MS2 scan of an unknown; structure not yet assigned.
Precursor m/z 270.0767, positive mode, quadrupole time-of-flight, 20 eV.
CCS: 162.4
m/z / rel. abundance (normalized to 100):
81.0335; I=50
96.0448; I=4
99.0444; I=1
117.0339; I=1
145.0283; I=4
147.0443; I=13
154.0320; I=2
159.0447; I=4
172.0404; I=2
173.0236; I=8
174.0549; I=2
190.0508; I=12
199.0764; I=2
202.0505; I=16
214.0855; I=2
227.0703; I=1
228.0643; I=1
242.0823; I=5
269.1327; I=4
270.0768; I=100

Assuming [M+H]+, what neutral mass results? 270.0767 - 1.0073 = 269.0694 Da.
Entry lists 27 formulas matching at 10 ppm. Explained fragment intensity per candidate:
C8H11N7O2S -0.3 ppm, 95%
C8H17ClN3O3P -0.7 ppm, 91%
C15H11NO4 +2.3 ppm, 94%
C10H12ClN5O2 +5.5 ppm, 94%
C9H12N5O3P +6.1 ppm, 94%
Result: C15H11NO4 (+2.3 ppm, RDBE 11). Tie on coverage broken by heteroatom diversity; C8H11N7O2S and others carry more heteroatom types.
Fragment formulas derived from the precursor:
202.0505 C11H8NO3+, loss of C4H4O
190.0508 C10H8NO3+, loss of C5H4O
173.0236 C10H5O3+, loss of C5H7NO
147.0443 C9H7O2+, loss of C6H5NO2
81.0335 C5H5O+, loss of C10H7NO3
Bond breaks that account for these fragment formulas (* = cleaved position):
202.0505 *CNC(=O)c1cc(=O)c2ccccc2o1
190.0508 *NC(=O)c1cc(=O)c2ccccc2o1
173.0236 *C(=O)c1cc(=O)c2ccccc2o1
147.0443 *c1cc(=O)c2ccccc2o1
Taken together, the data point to O=C(NCc1ccco1)c1cc(=O)c2ccccc2o1 (C15H11NO4).
